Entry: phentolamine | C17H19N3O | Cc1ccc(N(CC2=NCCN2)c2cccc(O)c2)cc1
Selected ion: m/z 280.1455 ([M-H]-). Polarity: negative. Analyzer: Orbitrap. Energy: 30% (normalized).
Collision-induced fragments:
120.045 50
133.040 89
134.061 57
159.092 19
161.072 32
174.079 17
197.084 37
280.144 100
